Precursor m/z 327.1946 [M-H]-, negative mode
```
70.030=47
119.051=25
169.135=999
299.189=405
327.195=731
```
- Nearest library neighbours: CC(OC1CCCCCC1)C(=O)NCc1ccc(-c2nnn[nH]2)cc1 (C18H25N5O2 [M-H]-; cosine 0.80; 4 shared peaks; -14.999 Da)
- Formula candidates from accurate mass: C17H24N6O (+2.2 ppm), C11H26F2N6O3 (-4.8 ppm), C12H24F4N6 (+6.2 ppm), C14H28N6OS (-8.1 ppm); 25 CHNOPSFCl formulas within 10 ppm
- Give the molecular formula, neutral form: C17H24N6O
- What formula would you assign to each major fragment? 169.135 C9H17N2O-, 70.030 C3H4NO-
- Does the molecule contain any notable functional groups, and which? amide, tertiary amine, benzene ring
- Molecular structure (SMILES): CC(C(=O)NCc1ccc(-c2nnn[nH]2)cc1)N1CCCCCC1
- Structure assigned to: 2-(azepan-1-yl)-N-{[4-(1H-1,2,3,4-tetrazol-5-yl)phenyl]methyl}propanamide
- Instrument: Bruker timsTOF Pro 2
- Which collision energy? 20/40/60 eV combined
- Collision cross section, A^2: 189.3
